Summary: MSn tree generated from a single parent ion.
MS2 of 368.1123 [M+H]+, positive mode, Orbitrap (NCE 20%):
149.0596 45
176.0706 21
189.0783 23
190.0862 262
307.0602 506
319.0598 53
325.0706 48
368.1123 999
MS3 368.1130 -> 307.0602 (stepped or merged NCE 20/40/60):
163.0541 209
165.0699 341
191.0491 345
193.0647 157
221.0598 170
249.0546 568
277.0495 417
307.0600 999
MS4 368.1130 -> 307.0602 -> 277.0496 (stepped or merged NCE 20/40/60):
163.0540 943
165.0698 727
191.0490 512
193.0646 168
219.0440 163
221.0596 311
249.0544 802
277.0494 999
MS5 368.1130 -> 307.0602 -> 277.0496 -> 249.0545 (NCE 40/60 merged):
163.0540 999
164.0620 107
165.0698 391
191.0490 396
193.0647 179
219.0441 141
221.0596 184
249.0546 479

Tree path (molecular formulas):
C20H18NO6+ -(C2H7NO)-> C18H11O5+ -(CH2O)-> C17H9O4+ -(CO)-> C16H9O3+
Formula: C20H17NO6
Class: Alkaloids and derivatives / Phthalide isoquinolines
Smiles: CN1CCc2cc3c(cc2C1C1OC(=O)c2c1ccc1c2OCO1)OCO3
Name: bicuculline
Reported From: Fumaria parviflora, Fumaria vaillantii, Corydalis sibirica and others
